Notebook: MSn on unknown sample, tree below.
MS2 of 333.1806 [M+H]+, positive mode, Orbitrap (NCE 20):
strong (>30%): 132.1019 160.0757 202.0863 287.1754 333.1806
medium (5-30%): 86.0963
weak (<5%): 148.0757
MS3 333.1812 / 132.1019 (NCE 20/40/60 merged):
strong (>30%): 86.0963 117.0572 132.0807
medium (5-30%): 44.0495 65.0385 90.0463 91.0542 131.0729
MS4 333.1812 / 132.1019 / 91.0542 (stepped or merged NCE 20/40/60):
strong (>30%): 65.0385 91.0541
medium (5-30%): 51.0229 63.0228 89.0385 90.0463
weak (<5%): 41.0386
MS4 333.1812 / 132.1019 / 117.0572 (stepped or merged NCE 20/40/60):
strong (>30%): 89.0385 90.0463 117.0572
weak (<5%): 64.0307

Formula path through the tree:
C18H25N2O4+, minus C12H11NO2 gives C6H14NO2+
Deduce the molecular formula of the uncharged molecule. C18H24N2O4
Which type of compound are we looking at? Organic acids and derivatives > Carboxylic acids and derivatives > Amino acids, peptides, and analogues
2D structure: COc1cccc2ccn(CCC(=O)NC(CC(C)C)C(=O)O)c12
